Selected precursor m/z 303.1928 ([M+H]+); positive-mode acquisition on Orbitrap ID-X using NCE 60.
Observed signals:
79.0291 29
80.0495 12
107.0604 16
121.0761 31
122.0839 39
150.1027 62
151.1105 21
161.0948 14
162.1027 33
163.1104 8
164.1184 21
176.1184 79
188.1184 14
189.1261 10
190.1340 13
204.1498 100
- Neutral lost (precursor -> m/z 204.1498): C3H5N3O
- Proposed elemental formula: C15H22N6O
- Double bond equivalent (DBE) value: 8
- Identify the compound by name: (1-{1-[2-(propan-2-yl)pyrimidin-4-yl]piperidin-3-yl}-1H-1,2,3-triazol-4-yl)methanol
- Translate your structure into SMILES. CC(C)c1nccc(N2CCCC(n3cc(CO)nn3)C2)n1
